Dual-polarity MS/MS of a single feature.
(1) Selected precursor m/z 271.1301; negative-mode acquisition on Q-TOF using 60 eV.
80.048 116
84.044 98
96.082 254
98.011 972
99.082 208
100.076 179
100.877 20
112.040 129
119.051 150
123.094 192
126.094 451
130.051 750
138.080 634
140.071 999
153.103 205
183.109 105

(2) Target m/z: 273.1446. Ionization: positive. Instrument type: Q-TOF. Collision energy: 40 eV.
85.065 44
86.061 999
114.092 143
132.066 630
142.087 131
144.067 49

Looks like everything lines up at 272.1374 from 271.1301 as [M-H]-, 272.1373 from 273.1446 as [M+H]+ neutral.
Provide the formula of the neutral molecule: C12H20N2O5. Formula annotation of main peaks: from the [M-H]- precursor, 140.071 C7H10NO2-; 138.080 C7H10N2O-; 130.051 C5H8NO3-; 126.094 C7H12NO-; 96.082 C6H10N-. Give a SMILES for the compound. CC(C)(C)C(=O)NCC(=O)N1CCOC(C(=O)O)C1.
